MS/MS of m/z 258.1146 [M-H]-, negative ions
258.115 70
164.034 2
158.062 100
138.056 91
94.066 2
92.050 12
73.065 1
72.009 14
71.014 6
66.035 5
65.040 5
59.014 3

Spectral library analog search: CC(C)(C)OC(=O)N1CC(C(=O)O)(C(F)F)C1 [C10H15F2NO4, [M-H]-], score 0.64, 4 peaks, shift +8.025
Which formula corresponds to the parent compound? C12H18FNO4
Any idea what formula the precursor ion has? C12H17FNO4-
Top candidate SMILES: CC(C)(C)OC(=O)N1C2CC(F)C(C2)C1C(=O)O
Which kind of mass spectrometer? Orbitrap ID-X, MSn scans merged into one pseudo-MS2
CE: stepped or merged NCE 20/40/45/60
